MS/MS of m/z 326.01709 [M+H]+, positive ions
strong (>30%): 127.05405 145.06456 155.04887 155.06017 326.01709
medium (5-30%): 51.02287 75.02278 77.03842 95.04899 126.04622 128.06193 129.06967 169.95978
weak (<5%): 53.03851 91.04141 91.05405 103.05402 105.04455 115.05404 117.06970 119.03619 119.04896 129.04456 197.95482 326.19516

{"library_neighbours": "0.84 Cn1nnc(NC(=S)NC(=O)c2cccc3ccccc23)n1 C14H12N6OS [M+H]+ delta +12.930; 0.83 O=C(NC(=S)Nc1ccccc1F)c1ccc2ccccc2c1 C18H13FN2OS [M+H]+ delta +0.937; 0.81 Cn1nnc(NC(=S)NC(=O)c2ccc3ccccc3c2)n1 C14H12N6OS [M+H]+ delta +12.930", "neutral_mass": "325.0102", "formula": "C17H12BrNO", "fragments": "169.95978 C6H5BrN+, 155.04887 C11H7O+, 129.06967 C10H9+, 128.06193 C10H8+, 127.05405 C10H7+, 126.04622 C10H6+, 77.03842 C6H5+, 75.02278 C6H3+", "smiles": "O=C(Nc1ccccc1Br)c1cccc2ccccc12", "name": "N-(2-bromophenyl)naphthalene-1-carboxamide", "instrument": "Orbitrap ID-X, MSn scans merged into one pseudo-MS2", "collision_energy": "merged NCE 20/30/40/60"}
